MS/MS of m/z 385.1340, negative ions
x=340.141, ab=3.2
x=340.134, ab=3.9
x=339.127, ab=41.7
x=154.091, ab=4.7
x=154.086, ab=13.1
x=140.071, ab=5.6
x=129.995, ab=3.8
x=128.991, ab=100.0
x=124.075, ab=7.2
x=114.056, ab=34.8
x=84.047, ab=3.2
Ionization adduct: [M+HCOO]-. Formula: C17H22ClFN2O2. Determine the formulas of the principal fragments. 339.127 C17H21ClFN2O2-, 154.086 C8H12NO2-, 140.071 C7H10NO2-, 128.991 C6H3ClF-, 124.075 C7H10NO-, 114.056 C5H8NO2-, 84.047 C4H6NO-. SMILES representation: CCN1CCC(NC(=O)C2CCOC2)C1c1ccc(Cl)c(F)c1. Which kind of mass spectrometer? Bruker timsTOF Pro 2. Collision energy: 40 eV. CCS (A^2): 191.5.
